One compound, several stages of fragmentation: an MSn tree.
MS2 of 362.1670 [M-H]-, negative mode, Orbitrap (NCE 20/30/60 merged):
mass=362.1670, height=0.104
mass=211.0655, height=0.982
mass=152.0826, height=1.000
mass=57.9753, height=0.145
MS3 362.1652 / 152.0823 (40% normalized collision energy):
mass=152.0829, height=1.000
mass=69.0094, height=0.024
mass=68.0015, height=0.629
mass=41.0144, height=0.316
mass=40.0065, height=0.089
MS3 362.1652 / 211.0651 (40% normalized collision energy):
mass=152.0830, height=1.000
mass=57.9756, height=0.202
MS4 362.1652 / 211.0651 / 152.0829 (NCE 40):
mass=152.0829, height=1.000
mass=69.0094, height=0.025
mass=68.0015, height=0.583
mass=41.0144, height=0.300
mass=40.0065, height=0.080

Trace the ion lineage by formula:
C17H24N5O2S-, minus C10H14N2OS gives C7H10N3O-
C17H24N5O2S-, minus C9H13NO gives C8H11N4OS-, minus CHNS gives C7H10N3O-
formula: C17H25N5O2S
smiles: O=C(Nc1nncs1)C1CCN(C(=O)NCC2CC3CCC2C3)CC1
